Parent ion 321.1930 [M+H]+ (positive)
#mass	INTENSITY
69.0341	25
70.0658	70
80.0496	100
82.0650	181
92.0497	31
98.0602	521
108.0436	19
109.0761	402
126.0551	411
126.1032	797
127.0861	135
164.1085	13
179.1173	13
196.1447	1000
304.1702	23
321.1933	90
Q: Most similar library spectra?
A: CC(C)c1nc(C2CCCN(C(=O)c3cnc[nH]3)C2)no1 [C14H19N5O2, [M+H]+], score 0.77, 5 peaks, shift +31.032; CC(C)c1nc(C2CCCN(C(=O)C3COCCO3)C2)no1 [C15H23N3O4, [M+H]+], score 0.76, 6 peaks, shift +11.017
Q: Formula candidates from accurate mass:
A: C16H24N4O3 (+2.8 ppm), C16H24F4N2 (-5.7 ppm), C11H24F4N4O2 (+6.8 ppm), C13H28N4O3S (-7.8 ppm), C21H24N2O (-9.8 ppm); 19 CHNOPSFCl formulas within 10 ppm
Q: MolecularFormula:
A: C16H24N4O3
Q: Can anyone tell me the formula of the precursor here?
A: C16H25N4O3+
Q: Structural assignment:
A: CC(C)c1nc(C2CCN(C(=O)C3CCNC(=O)C3)CC2)no1
Q: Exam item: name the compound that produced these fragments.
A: 4-{4-[5-(propan-2-yl)-1,2,4-oxadiazol-3-yl]piperidine-1-carbonyl}piperidin-2-one
Q: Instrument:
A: Bruker timsTOF Pro 2
Q: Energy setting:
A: 40 eV
Q: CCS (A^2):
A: 172.6
